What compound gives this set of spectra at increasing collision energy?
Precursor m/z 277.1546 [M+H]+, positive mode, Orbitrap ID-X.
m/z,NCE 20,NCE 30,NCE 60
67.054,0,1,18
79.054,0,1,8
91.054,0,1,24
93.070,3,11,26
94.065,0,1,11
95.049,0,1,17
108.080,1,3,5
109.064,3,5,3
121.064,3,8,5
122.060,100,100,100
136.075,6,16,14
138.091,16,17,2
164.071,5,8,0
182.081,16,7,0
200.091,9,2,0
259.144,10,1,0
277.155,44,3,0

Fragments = 182.081 C9H12NO3+, 138.091 C8H12NO+, 136.075 C8H10NO+, 122.060 C7H8NO+, 95.049 C6H7O+, 94.065 C6H8N+, 93.070 C7H9+, 91.054 C7H7+
Formula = C15H20N2O3
Smiles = Cc1cc(C(=O)N2CCC3(CC2)CC3C(=O)O)c(C)[nH]1
